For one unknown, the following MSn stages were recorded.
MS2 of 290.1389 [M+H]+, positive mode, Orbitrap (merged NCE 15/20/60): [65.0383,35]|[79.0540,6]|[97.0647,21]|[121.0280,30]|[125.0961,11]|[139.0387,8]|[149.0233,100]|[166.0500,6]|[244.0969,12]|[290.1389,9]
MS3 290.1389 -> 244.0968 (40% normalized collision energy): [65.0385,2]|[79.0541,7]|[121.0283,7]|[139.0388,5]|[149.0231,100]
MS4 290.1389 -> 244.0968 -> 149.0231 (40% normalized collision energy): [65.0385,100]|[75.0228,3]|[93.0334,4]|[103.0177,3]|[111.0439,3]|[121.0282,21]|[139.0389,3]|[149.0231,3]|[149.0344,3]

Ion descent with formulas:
C16H20NO4+ -(C2H6O)-> C14H14NO3+ -(C6H9N)-> C8H5O3+
1. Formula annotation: C16H19NO4
2. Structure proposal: CCOC1CC2(C1)CC2NC(=O)c1cccc(C(=O)O)c1
